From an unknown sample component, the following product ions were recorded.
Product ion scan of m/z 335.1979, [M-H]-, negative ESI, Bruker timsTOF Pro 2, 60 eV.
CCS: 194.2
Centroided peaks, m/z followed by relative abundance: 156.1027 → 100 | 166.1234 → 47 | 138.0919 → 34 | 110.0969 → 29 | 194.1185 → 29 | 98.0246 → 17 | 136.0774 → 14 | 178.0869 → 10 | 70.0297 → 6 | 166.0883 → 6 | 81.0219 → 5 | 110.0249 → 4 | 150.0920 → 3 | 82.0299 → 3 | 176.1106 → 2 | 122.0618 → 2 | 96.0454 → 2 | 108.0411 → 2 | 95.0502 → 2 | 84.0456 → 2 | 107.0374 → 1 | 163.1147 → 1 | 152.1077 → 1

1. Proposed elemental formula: C18H28N2O4
2. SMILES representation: O=C(O)CCC1CCCCN1C(=O)C1CC(=O)N(C2CCCC2)C1
